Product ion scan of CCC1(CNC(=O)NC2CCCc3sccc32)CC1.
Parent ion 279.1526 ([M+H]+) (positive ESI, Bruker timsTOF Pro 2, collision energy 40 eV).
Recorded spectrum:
• 143.1185; 5 [C7H15N2O+]
• 137.0424; 100 [C8H9S+]
• 135.0265; 5 [C8H7S+]
• 103.0546; 8
• 100.1123; 20 [C6H14N+]
• 97.0110; 9 [C5H5S+]
• 83.0856; 3 [C6H11+]
Collision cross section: 163.8
